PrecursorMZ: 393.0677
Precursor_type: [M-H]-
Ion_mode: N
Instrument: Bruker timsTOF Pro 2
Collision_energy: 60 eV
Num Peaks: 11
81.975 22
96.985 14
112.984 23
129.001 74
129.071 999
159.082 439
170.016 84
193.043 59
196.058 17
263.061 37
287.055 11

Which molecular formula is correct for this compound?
C18H19ClN2O4S
In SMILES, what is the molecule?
C1COCCC1(C(=O)Nc1nc(C(=O)OCC)cs1)c1ccc(Cl)cc1
Substance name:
ethyl 2-[4-(4-chlorophenyl)oxane-4-amido]-1,3-thiazole-4-carboxylate
